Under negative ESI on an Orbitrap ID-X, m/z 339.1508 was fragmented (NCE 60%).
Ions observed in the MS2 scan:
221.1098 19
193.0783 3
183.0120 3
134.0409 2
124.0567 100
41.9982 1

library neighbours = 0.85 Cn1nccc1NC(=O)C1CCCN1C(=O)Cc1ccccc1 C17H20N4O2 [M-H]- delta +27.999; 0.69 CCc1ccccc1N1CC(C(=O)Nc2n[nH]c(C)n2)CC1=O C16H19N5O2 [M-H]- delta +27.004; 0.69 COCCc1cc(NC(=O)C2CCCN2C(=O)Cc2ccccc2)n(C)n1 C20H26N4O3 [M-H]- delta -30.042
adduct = [M-H]-
neutral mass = 340.1587
formula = C20H21FN2O2
precursor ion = C20H20FN2O2-
fragments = 221.1098 C12H14FN2O-, 124.0567 C7H7FN-
smiles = Cc1ccc(F)cc1NC(=O)C1CCCN1C(=O)Cc1ccccc1
